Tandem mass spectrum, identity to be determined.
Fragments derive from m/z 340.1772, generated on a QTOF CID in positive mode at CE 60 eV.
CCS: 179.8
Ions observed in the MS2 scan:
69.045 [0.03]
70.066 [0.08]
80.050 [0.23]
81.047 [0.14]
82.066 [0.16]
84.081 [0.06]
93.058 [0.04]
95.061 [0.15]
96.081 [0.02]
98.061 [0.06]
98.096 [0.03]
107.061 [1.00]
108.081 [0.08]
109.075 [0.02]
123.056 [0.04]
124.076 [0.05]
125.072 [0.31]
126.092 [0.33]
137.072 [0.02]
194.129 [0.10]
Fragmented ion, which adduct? [M+H]+. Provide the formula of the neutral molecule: C18H21N5O2. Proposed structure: CC(c1nc(-c2ccccc2)no1)N1CCOC(Cn2cccn2)C1.
